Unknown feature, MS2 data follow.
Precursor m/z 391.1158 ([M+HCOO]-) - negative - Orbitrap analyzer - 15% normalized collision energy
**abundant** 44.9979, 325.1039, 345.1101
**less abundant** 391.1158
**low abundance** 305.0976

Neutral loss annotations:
CH2O2 (formic acid from the adduct) to 345.1101
What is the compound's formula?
C12H21F3N2O4S
Putative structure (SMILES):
O=S(C)(=O)N1CCC(CNC(=O)CCC(F)(F)F)(OC)CC1
